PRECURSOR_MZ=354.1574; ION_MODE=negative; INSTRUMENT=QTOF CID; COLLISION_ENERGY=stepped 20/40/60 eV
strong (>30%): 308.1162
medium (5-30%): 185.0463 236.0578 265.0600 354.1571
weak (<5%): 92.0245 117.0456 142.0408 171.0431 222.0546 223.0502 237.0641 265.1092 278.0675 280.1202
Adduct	[M-H]-
Neutral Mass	355.1644
Precursor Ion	C18H20N5O3-
Fragments	308.1162 C16H14N5O2-; 236.0578 C12H6N5O-; 142.0408 C8H4N3-
Neutral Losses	C2H6O (ethanol) to 308.1162
Formula	C18H21N5O3
Rdbe	11
Groups	ester; amide; pyridine; imidazole
Smiles	c1(NC(=O)c2ccc3nccn3c2)nc(CCCC)[nH]c1C(=O)OCC
